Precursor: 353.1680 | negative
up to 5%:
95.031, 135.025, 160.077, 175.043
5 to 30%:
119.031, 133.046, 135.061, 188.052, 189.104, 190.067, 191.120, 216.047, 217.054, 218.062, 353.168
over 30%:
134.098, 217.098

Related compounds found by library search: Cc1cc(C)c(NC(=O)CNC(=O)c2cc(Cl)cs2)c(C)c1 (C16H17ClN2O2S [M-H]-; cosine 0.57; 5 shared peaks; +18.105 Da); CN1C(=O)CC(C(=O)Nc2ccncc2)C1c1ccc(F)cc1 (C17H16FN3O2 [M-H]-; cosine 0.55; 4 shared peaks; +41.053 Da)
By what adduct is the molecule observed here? [M-H]-
What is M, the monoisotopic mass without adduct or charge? 354.1744
Molecular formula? C21H23FN2O2
Substructures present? amide; benzene ring; aryl fluoride
Candidate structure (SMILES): Cc1cc(C)c(NC(=O)CNC(=O)C2(c3ccc(F)cc3)CC2)c(C)c1
Instrument: Bruker timsTOF Pro 2
Collision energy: 40 eV
Collision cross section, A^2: 189.2
